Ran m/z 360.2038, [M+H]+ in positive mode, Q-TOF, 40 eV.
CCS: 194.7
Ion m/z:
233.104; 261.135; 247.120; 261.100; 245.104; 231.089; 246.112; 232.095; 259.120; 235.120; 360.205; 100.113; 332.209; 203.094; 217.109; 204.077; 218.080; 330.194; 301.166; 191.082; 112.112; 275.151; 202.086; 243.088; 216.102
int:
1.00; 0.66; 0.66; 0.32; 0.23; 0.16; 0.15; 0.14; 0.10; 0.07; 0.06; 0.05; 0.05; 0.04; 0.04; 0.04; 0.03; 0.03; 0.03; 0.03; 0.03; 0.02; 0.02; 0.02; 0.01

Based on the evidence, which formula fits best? C18H25N5O3. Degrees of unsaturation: 9. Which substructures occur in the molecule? lactam, methoxy, benzene ring, piperazine, pyrimidine. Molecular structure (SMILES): COc1cc2nc(N3CCN(CC(C)C)C(=O)C3)nc(N)c2cc1OC.
